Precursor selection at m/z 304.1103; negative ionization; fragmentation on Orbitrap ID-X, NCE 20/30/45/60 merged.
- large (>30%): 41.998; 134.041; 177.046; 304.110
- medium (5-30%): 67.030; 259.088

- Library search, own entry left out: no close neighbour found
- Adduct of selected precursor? [M-H]-
- What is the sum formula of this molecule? C15H16FN3O3
- Precursor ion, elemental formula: C15H15FN3O3-
- Can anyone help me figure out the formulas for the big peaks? 259.088 C14H12FN2O2-; 134.041 C8H5FN-; 41.998 CNO-
- Detected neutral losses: CH3NO (formamide (or NH3 + CO)) to 259.088
- Diagnostic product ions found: 41.998 = cyanate
- What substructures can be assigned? amide; alcohol; benzene ring; indole; piperidine; aryl fluoride
- Elucidated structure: c1(F)cccc2[nH]c(C(=O)N3CCC(O)(C(N)=O)CC3)cc12
